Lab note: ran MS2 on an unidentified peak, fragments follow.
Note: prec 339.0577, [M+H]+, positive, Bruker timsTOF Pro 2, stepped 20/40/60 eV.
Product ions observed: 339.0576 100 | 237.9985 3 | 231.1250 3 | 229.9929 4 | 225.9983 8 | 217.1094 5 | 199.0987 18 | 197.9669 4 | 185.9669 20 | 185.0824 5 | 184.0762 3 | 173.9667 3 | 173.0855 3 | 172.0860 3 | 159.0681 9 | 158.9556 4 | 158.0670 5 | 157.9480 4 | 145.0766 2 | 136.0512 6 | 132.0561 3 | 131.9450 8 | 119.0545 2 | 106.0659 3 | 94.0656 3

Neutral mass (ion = [M+H]+): 339.0577 - 1.0073 = 338.0504 Da.
Elemental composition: C12H15BrN6O, +4.0 ppm, RDBE 8.
Fragment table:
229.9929 C7H9BrN3O+, loss of C5H7N3
225.9983 C8H9BrN3+, loss of C4H7N3O
197.9669 C6H5BrN3+, loss of C6H11N3O
185.9669 C5H5BrN3+, loss of C7H11N3O
158.9556 C4H4BrN2+, loss of C8H12N4O
157.9480 C4H3BrN2+, loss of C8H13N4O
136.0512 C6H6N3O+, loss of C6H10BrN3
Substructures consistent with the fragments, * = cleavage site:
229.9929 *C(CN(*)c1ncncc1Br)OC
225.9983 *C1CN(c2ncncc2Br)CC1*
197.9669 *CN(C*)c1ncncc1Br
158.9556 *c1ncncc1Br
The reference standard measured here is 5-bromo-4-[(3S,4S)-3-methoxy-4-(1-methyl-1H-1,2,3-triazol-4-yl)pyrrolidin-1-yl]pyrimidine, C12H15BrN6O, COC1CN(c2ncncc2Br)CC1c1cn(C)nn1.
